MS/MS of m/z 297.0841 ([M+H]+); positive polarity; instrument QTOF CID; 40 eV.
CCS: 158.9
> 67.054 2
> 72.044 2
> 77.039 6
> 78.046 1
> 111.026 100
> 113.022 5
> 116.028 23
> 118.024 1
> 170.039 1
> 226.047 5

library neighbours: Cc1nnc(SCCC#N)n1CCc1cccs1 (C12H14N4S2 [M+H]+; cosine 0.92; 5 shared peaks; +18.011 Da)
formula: C12H16N4OS2
fragments: 226.047 C9H12N3S2+, 116.028 C3H6N3S+, 111.026 C6H7S+
groups: amide; thioether; thiophene
name: 3-({5-methyl-4-[2-(thiophen-2-yl)ethyl]-4H-1,2,4-triazol-3-yl}sulfanyl)propanamide
smiles: C(N)(=O)CCSc1nnc(C)n1CCc1cccs1
